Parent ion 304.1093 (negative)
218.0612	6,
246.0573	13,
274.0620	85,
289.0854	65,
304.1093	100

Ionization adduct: [M-H]-. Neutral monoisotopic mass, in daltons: 305.1164. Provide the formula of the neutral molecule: C18H15N3O2. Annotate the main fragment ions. 289.0854 C17H11N3O2-; 274.0620 C16H8N3O2-. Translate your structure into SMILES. COc1ccc(-c2n[nH]c3c2cnc2ccc(OC)cc23)cc1. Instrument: Orbitrap ID-X. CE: NCE 20/45/60 merged.
